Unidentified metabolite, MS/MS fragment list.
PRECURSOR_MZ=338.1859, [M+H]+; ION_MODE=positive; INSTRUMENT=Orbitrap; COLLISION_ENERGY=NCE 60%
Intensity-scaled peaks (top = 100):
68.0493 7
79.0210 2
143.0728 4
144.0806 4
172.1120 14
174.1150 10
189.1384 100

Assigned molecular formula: C20H23N3O2. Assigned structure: O=C(Nc1ccccc1OC)N(C1=NCCC1)c1ccc(CC)cc1.
